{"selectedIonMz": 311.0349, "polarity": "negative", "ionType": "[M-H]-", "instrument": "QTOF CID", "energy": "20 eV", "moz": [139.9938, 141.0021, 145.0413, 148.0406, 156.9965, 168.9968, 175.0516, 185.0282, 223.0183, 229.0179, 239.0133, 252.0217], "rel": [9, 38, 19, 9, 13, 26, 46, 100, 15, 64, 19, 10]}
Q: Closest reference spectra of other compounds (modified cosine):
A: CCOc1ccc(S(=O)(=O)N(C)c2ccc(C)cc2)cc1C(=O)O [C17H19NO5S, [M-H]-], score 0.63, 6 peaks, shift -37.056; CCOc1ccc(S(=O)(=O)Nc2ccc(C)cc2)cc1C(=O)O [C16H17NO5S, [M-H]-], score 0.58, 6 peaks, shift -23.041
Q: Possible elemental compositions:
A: C7H15F3N2O4S2 (-1.1 ppm), C12H12N2O6S (+1.8 ppm), C15H11F3O2S (-3.2 ppm), C9H16ClF3O4S (+3.8 ppm); 88 CHNOPSFCl formulas within 10 ppm
Q: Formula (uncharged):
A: C12H12N2O6S
Q: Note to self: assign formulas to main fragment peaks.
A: 252.0217 C10H8N2O4S-, 239.0133 C9H7N2O4S-, 229.0179 C9H9O5S-, 223.0183 C9H7N2O3S-, 185.0282 C8H9O3S-, 168.9968 C7H5O3S-, 156.9965 C6H5O3S-, 141.0021 C6H5O2S-
Q: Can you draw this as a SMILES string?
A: c1(OCC)ccc(S(=O)(=O)Nc2cnoc2)cc1C(=O)O
Q: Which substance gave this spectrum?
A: 2-ethoxy-5-[(1,2-oxazol-4-yl)sulfamoyl]benzoic acid
